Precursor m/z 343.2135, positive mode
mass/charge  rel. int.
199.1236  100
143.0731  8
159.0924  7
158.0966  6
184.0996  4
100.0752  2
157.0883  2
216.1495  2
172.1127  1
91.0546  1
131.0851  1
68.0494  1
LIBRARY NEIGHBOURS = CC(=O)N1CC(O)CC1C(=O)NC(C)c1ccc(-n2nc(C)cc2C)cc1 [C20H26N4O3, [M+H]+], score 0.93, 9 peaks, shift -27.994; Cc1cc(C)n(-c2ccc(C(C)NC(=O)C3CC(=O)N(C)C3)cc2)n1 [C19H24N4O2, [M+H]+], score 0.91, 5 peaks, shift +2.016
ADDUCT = [M+H]+
CANDIDATE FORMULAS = C19H26N4O2 (+1.9 ppm), C15H31FO7 (+2.5 ppm), C9H27FN10OS (-3.5 ppm), C16H27F5N2 (-9.4 ppm); 35 CHNOPSFCl formulas within 10 ppm
FORMULA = C19H26N4O2
RDBE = 9
SMILES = COC1CNC(C(=O)NC(C)c2ccc(-n3nc(C)cc3C)cc2)C1
INSTRUMENT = Bruker timsTOF Pro 2
COLLISION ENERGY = 40 eV
CCS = 190.1
